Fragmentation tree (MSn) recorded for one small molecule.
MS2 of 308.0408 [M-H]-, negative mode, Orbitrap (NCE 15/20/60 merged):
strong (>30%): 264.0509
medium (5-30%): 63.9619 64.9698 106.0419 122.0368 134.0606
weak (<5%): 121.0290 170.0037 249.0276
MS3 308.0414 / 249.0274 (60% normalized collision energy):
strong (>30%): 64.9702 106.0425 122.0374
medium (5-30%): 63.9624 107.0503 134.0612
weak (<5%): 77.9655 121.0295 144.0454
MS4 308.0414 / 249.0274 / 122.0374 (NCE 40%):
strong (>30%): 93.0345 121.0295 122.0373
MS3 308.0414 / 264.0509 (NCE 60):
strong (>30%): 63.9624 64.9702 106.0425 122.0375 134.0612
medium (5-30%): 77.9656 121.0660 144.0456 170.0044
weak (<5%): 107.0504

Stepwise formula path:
C11H12F2NO5S-, minus C2H3O2 gives C9H9F2NO3S-, minus C2H3F2NOS gives C7H6O2-
C11H12F2NO5S-, minus CO2 gives C10H12F2NO3S-
Question: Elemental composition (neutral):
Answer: C11H13F2NO5S
Question: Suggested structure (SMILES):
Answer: COc1ccc(S(=O)(=O)NCC(F)F)c(CC(=O)O)c1
